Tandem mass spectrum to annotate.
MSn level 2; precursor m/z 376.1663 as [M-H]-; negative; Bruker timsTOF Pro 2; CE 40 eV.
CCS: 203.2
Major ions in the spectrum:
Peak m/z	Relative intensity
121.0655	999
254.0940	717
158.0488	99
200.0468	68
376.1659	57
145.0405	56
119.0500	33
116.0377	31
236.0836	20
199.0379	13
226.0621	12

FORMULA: C22H23N3O3
GROUPS: amide; benzene ring; piperidine
SMILES: Cc1ccc(OC2CCN(C(=O)c3n[nH]c4ccccc4c3=O)CC2)cc1C
NAME: 3-[4-(3,4-dimethylphenoxy)piperidine-1-carbonyl]-1,4-dihydrocinnolin-4-one
